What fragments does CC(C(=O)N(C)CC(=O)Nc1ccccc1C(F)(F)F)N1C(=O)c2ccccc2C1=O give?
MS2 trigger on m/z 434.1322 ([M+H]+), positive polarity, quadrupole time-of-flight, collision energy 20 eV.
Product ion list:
174.055|908(C10H8NO2+) 202.043|78 202.051|551 202.059|116 233.091|46(C12H13N2O3+) 245.092|40(C13H13N2O3+) 245.100|41 273.081|232 273.088|999 274.096|85 274.130|50 274.136|53 287.103|31 297.135|95
